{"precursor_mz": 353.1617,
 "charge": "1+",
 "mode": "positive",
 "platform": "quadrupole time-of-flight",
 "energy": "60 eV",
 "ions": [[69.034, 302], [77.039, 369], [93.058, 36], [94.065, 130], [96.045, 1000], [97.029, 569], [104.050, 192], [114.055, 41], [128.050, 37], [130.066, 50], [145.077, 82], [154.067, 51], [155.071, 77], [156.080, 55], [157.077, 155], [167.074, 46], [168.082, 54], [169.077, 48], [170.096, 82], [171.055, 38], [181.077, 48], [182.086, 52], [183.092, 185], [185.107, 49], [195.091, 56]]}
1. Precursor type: [M+H]+
2. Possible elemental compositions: C16H21FN4O4 (-0.7 ppm), C19H20N4O3 (+2.5 ppm), C11H24F4N4O2S (-3.4 ppm); 55 CHNOPSFCl formulas within 10 ppm
3. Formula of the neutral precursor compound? C19H20N4O3
4. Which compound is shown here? (2S,3S)-N-[(5-methyl-1,3-oxazol-4-yl)methyl]-2-(1-phenyl-1H-pyrazol-4-yl)oxolane-3-carboxamide
5. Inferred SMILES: Cc1ocnc1CNC(=O)C1CCOC1c1cnn(-c2ccccc2)c1
